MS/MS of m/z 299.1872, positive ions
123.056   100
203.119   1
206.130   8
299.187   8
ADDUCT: [M+H]+
CANDIDATE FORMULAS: C17H22N4O (+1.9 ppm), C9H26N6O3S (+4.1 ppm), C11H24F2N4O3 (-5.8 ppm), C16H26O5 (+6.4 ppm), C12H28FN2O3P (-7.5 ppm); 18 CHNOPSFCl formulas within 10 ppm
FORMULA: C17H22N4O
FRAGMENTS: 206.130 C11H16N3O+; 123.056 C6H7N2O+
SMILES: Cc1nn(C)cc1C(=O)N1CCCC(Nc2ccccc2)C1
NAME: 1-(1,3-dimethyl-1H-pyrazole-4-carbonyl)-N-phenylpiperidin-3-amine
INSTRUMENT: Bruker timsTOF Pro 2
COLLISION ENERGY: stepped 20/40/60 eV
CCS: 172.7
